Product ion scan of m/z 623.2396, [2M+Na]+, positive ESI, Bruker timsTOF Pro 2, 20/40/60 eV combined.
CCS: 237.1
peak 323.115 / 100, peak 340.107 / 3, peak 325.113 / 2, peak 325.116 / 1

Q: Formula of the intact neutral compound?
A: C12H20N4O3S
